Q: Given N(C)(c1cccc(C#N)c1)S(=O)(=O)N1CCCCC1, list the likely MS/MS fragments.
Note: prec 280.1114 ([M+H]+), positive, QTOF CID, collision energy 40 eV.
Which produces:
Big peaks (> 30 %): [131.061 [C8H7N2+],84.081 [C5H10N+]]
Mid-size peaks (5–30 %): [104.050 [C7H6N+],103.043 [C7H5N+],102.035 [C7H4N+],77.039 [C6H5+]]
Small peaks (≤ 5 %): [130.040,86.096 [C5H12N+],70.065 [C4H8N+]]
CCS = 162.8
